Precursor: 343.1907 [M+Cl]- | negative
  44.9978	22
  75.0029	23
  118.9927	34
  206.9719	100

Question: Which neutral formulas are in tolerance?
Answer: C16H28N4O2 (+0.2 ppm), C9H28N10S (-2.0 ppm), C11H29ClN8 (+3.0 ppm), C13H29FN4O3 (-3.5 ppm), C15H32O6 (+4.6 ppm)
Question: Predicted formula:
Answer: C16H28N4O2
Question: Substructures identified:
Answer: urea, pyrazole
Question: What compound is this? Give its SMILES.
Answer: CCCCn1ncc(NC(=O)NCC2CCOC(C)C2)c1C
Question: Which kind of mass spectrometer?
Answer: Orbitrap ID-X
Question: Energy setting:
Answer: stepped or merged NCE 15/20/60
